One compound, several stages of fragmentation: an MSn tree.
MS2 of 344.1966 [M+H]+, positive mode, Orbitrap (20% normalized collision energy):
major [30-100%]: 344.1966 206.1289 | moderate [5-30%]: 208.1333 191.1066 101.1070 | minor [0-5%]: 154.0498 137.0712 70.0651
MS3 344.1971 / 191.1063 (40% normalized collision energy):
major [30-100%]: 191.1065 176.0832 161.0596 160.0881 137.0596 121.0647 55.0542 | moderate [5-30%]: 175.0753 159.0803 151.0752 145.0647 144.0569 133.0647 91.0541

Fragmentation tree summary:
C19H26N3O3+, minus C7H11N3O gives C12H15O2+
Question: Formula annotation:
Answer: C19H25N3O3
Question: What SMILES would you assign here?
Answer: COc1ccc(C2CCCN2Cc2n[nH]c3c2COCC3)c(OC)c1
